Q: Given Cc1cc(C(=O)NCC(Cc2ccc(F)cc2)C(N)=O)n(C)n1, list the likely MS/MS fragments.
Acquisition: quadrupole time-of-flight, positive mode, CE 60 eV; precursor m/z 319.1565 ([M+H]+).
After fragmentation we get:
123.0557;1.00 / 115.0545;0.30 / 109.0450;0.25 / 133.0449;0.16 / 135.0602;0.14 /
152.0825;0.12 / 95.0606;0.09 / 81.0450;0.08 / 109.0765;0.08 / 97.0761;0.06 /
96.0679;0.06 / 82.0287;0.03 / 83.0285;0.03 / 138.0664;0.02
CCS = 171.4
